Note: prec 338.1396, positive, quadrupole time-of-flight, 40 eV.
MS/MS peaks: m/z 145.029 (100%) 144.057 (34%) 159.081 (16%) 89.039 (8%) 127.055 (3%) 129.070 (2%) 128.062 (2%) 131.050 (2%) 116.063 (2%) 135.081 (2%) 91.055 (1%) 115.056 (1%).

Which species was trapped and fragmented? [M+H]+. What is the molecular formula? C20H19NO4. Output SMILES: COc1cccc(C2CC(O)CN2C(=O)c2cc3ccccc3o2)c1.
